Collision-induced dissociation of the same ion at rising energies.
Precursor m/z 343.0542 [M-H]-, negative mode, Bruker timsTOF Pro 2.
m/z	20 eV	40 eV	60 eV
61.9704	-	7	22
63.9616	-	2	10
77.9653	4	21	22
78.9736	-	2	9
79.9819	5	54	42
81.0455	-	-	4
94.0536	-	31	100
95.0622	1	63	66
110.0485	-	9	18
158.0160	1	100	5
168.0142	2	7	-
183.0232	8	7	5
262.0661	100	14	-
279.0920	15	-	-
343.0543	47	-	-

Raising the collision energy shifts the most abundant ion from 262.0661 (C12H12N3O2S-) to 94.0536 (C5H6N2-).
{"fragments": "262.0661 C12H12N3O2S-, 158.0160 C5H6N2O2S-, 95.0622 C5H7N2-, 94.0536 C5H6N2-, 79.9819 H2NO2S-, 77.9653 NO2S-, 63.9616 O2S-, 61.9704 NOS-", "formula": "C12H16N4O4S2", "smiles": "Cc1n[nH]c(C)c1S(=O)(=O)Nc1ccc(CS(N)(=O)=O)cc1"}
